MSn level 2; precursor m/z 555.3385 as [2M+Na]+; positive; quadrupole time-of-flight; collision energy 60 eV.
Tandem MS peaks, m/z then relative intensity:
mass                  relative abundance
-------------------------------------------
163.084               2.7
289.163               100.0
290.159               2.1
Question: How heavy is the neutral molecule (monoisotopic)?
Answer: 266.1743
Question: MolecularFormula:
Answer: C13H22N4O2
Question: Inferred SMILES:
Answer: CC(=O)NC1CCCN(c2noc(C(C)(C)C)n2)C1
